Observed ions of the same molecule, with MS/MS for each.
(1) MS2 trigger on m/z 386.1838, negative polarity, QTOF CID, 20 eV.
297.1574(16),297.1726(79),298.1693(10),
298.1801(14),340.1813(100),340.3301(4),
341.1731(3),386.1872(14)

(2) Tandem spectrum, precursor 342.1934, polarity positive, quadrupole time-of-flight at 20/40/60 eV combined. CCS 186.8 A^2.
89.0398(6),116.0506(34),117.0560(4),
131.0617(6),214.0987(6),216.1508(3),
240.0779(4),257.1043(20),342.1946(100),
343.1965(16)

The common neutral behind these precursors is 341.1856 from 386.1838 as [M+HCOO]-, 341.1861 from 342.1934 as [M+H]+.
Which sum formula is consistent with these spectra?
C18H23N5O2
Q: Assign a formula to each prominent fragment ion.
from the [M+H]+ precursor, 257.1043 C13H13N4O2+; 214.0987 C12H12N3O+; 131.0617 C8H7N2+; 116.0506 C8H6N+; 89.0398 C7H5+
Please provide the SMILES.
NC(=O)NC1(c2nc(-c3cccc(CN4CCCCC4)c3)no2)CC1
Best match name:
[1-(3-{3-[(piperidin-1-yl)methyl]phenyl}-1,2,4-oxadiazol-5-yl)cyclopropyl]urea
